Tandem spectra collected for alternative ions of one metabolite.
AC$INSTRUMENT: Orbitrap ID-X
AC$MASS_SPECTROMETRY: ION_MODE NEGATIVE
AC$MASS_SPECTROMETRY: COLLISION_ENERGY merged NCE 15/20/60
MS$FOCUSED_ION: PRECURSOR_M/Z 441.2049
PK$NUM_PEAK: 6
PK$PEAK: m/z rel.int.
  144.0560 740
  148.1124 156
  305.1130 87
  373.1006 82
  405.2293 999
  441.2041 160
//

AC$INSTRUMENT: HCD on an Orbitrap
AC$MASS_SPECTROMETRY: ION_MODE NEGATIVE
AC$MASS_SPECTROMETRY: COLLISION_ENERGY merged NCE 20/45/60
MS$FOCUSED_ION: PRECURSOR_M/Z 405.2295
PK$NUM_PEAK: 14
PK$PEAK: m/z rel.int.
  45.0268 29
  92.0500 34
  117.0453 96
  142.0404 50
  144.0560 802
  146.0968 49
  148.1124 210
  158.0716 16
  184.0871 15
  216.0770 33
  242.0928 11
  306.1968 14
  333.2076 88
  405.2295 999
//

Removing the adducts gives 406.2355 from 441.2049 as [M+Cl]-, 406.2368 from 405.2295 as [M-H]-.
Formula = C24H30N4O2
Fragments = from the [M+Cl]- precursor, 405.2293 C24H29N4O2-, 148.1124 C10H14N-, 144.0560 C8H6N3-
Smiles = CCCCN(CCCNc1nc(C(=O)OCC)nc2ccccc12)c1ccccc1
